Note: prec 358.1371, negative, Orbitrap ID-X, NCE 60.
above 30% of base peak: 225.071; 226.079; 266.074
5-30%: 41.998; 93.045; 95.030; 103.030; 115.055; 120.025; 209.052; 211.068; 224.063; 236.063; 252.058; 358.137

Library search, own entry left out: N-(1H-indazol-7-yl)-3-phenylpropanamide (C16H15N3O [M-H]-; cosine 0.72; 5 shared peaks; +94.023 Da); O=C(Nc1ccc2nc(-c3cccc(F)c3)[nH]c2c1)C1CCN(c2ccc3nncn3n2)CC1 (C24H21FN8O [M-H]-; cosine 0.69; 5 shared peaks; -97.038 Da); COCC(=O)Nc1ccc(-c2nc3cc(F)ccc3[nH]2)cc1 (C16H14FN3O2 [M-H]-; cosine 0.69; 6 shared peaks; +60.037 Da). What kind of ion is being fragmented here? [M-H]-. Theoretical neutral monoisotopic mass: 359.1434. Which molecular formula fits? C22H18FN3O. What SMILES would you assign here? c1(NC(=O)CCc2ccccc2)c(-c2ccc(F)cc2)nc2ccccn12.
